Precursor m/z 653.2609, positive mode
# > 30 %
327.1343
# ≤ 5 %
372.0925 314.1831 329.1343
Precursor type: [2M+H]+. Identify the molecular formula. C18H18N2O4. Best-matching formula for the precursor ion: C36H37N4O8+. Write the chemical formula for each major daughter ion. 327.1343 C18H19N2O4+. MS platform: Bruker timsTOF Pro 2. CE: 20 eV. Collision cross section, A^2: 245.5.
